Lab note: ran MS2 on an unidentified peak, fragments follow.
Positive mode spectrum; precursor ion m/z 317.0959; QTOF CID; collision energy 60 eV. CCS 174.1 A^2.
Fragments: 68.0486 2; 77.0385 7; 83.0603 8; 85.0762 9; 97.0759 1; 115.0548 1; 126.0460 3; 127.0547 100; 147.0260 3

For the [M+H]+ case the neutral comes to 317.0959 - 1.0073 = 316.0886 Da.
Taking C16H16N2O3S from the 63 candidates at 10 ppm (+1.5 ppm error, RDBE 10).
Breaking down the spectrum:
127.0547 C10H7+, loss of C6H10N2O3S
85.0762 C4H9N2+, loss of C12H8O3S
83.0603 C4H7N2+, loss of C12H10O3S
77.0385 C6H5+, loss of C10H12N2O3S; phenyl
Record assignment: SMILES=c1(CCC)noc(CS(=O)(=O)c2ccc3ccccc3c2)n1; formula=C16H16N2O3S
